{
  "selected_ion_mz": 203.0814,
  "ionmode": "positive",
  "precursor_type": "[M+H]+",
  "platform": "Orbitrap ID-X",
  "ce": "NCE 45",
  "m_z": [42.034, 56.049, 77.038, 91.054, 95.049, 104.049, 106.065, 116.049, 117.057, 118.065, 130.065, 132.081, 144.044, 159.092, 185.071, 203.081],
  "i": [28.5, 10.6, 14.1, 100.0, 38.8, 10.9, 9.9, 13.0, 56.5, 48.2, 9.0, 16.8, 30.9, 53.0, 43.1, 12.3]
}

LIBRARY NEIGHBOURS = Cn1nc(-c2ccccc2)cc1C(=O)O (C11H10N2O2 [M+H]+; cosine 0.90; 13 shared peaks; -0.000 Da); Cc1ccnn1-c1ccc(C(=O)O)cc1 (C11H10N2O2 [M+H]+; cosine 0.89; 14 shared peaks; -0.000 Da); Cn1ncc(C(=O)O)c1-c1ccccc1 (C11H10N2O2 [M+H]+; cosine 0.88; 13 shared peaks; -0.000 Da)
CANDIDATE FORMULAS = C11H10N2O2 (-0.5 ppm), C8H14ClF3 (+2.5 ppm), C6H11ClN6 (+3.7 ppm)
FORMULA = C11H10N2O2
SMILES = Cc1nn(-c2ccccc2)cc1C(=O)O
